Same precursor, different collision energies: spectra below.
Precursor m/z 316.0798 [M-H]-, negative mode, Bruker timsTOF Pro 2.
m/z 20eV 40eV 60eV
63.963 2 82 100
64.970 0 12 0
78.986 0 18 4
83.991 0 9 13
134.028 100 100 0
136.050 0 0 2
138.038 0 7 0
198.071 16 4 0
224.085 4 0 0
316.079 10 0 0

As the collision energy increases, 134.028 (C4H8NO2S-) gives way to 63.963 (O2S-) as the dominant ion.
Fragments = 198.071 C8H12N3OS-, 134.028 C4H8NO2S-, 83.991 C3H2NS-, 78.986 CH3O2S-, 64.970 HO2S-, 63.963 O2S-
Formula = C12H19N3O3S2
Smiles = CC(CC)(NC(=O)N1CCS(=O)(=O)CC1)c1nccs1
